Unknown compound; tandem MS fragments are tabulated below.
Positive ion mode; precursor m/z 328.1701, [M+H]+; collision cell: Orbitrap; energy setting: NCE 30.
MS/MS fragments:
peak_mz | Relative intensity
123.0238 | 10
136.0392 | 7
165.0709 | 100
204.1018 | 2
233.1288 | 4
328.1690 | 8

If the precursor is [M+H]+, then M = 328.1701 - 1.0073 = 327.1628 Da.
Considering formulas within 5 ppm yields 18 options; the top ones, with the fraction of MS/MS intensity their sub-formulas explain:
C15H23ClFN5 +0.7 ppm, 91%
C20H22FNO2 -1.9 ppm, 97%
C13H19F2N7O +2.8 ppm, 89%
Assigned: C20H22FNO2; ppm error -1.9; rings + double bonds 10.
Fragments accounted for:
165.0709 C10H10FO+, loss of C10H13NO
123.0238 C7H4FO+, loss of C13H19NO
Hence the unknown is O=C(CCCN1CCOC(c2ccccc2)C1)c1ccc(F)cc1, corresponding to C20H22FNO2.
